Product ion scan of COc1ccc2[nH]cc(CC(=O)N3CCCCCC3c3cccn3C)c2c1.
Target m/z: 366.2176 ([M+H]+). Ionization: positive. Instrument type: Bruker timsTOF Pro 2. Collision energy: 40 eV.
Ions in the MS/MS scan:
strong (>30%): 160.076 [C10H10NO+] 162.128 [C11H16N+]
medium (5-30%): 81.070 [C6H9+] 94.066 [C6H8N+] 98.097 [C6H12N+] 108.081 [C7H10N+] 145.053 [C9H7NO+]
weak (<5%): 82.066 [C5H8N+] 84.081 [C5H10N+] 120.081 [C8H10N+] 134.097 [C9H12N+]
Ion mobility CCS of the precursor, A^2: 180.7
